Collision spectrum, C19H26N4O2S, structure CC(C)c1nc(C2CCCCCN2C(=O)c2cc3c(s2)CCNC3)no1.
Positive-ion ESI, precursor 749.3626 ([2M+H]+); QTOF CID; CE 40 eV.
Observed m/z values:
137.006 (25) [C7H5OS+]
166.033 (384) [C8H8NOS+]
236.139 (70) [C12H18N3O2+]
263.122 (435) [C14H19N2OS+]
264.116 (22) [C13H18N3OS+]
375.185 (999) [C19H27N4O2S+]
Ion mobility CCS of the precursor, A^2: 275.6
